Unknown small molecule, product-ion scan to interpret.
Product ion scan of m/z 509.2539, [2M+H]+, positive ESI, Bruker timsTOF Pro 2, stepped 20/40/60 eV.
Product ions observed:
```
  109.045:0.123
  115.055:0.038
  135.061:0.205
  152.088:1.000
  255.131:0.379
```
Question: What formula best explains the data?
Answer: C13H16F2N2O
Question: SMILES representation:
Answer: C(=O)(NCCCF)NC1CC1c1cccc(F)c1
